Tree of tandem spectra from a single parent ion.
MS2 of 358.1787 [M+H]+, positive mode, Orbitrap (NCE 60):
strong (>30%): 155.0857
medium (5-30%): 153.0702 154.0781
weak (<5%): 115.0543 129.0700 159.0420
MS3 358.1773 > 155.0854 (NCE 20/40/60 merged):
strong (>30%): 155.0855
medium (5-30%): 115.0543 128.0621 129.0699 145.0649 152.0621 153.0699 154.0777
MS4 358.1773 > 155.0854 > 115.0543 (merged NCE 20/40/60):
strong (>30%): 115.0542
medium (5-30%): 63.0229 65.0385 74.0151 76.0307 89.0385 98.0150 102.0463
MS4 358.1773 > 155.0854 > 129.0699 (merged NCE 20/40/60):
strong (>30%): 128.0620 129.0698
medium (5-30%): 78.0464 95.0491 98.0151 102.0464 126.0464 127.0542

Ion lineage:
C22H23F3N+ -(C10H12F3N)-> C12H11+ -(C3H4)-> C9H7+
C22H23F3N+ -(C10H12F3N)-> C12H11+ -(C2H2)-> C10H9+
{"formula": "C22H22F3N", "name": "Cinacalcet", "smiles": "c1ccc2cccc(C(C)NCCCc3cccc(C(F)(F)F)c3)c2c1"}
